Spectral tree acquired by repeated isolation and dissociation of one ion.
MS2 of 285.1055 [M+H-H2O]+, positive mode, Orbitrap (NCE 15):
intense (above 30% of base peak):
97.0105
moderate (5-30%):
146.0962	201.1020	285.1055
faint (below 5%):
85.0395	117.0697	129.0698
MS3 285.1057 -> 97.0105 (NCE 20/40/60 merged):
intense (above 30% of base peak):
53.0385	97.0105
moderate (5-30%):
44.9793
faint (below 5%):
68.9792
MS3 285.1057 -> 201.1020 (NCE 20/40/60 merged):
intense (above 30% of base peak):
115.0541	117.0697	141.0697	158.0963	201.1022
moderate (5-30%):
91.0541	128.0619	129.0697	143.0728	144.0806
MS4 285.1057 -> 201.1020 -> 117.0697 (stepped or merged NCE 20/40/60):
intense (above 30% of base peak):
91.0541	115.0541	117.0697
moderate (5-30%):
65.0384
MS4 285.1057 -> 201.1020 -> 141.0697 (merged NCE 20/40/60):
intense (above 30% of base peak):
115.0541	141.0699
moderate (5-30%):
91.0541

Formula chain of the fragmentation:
C16H17N2OS+ -(C11H12N2O)-> C5H5S+
C16H17N2OS+ -(C4H4S)-> C12H13N2O+ -(C3H4N2O)-> C9H9+
C16H17N2OS+ -(C4H4S)-> C12H13N2O+ -(CH4N2O)-> C11H9+
1. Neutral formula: C16H18N2O2S
2. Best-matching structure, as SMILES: c1cccc2c1CCC2(O)CNC(=O)NCc1cccs1
